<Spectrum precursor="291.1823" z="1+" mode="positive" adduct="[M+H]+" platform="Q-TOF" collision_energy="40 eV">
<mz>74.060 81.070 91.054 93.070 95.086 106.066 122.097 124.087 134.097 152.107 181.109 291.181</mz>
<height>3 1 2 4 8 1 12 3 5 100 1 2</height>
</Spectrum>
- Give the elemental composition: C15H22N4O2
- Structure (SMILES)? Cc1n[nH]c(C)c1NC(=O)CN1CC2C3CCC(O3)C2C1
